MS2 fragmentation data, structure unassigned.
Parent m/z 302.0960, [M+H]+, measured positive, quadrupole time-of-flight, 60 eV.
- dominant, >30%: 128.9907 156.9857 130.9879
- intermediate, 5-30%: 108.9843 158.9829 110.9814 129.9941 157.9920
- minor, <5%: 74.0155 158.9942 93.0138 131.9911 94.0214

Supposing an [M+H]+ ion, M works out to 302.0960 - 1.0073 = 301.0887 Da.
Of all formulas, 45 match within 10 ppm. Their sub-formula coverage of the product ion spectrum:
C14H17ClFNO3 +2.1 ppm, 92%
C13H17FNO4P +2.7 ppm, 92%
C13H20NO3PS -4.7 ppm, 86%
C16H16NO3P +6.5 ppm, 84%
Equally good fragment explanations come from C14H17ClFNO3 and C13H17FNO4P. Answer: C14H17ClFNO3, with +2.1 ppm error and RDBE 6.
Major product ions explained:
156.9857 C7H3ClFO+, loss of C7H15NO2
128.9907 C6H3ClF+, loss of C8H15NO3
108.9843 C6H2Cl+, loss of C8H16FNO3
93.0138 C6H2F+, loss of C8H16ClNO3
74.0155 C6H2+, loss of C8H16ClFNO3
Give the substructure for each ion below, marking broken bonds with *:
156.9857 *C(=O)c1ccc(F)cc1Cl
128.9907 *c1ccc(F)cc1Cl
108.9843 *c1ccc(*)c(Cl)c1
93.0138 *c1ccc(F)cc1*
The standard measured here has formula C14H17ClFNO3 and structure COC(=O)C(CC(C)C)NC(=O)c1ccc(F)cc1Cl.
